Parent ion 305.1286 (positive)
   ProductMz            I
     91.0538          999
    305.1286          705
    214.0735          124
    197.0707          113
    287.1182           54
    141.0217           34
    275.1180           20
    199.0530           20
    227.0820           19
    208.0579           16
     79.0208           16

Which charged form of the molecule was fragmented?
[M+H]+
Q: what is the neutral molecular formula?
C19H16N2O2
Note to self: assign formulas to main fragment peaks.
287.1182 C19H15N2O+, 214.0735 C12H10N2O2+, 197.0707 C12H9N2O+, 91.0538 C7H7+
Which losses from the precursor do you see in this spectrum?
H2O (water) to 287.1182
Diagnostic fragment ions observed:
91.0538 = benzyl/tropylium
What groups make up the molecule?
alcohol, benzene ring, furan, pyrazole
Which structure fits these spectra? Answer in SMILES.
OCc1ccc(-c2nn(Cc3ccccc3)c3ccccc23)o1
Which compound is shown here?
yc-1
MS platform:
Orbitrap ID-X
CE:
20% (normalized)
